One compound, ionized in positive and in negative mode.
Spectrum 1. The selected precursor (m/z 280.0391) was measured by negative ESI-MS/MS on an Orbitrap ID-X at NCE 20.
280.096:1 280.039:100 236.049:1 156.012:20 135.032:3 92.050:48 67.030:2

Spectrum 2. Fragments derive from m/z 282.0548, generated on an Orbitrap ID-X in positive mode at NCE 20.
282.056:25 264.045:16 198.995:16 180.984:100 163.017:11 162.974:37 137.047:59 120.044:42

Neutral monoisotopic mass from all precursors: 281.0464 from 280.0391 as [M-H]-; 281.0475 from 282.0548 as [M+H]+.
{"formula": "C11H11N3O4S", "fragments": "from the [M-H]- precursor, 156.012 C6H6NO2S-, 92.050 C6H6N-", "smiles": "Cn1ccc(S(=O)(=O)Nc2cccc(C(=O)O)c2)n1"}
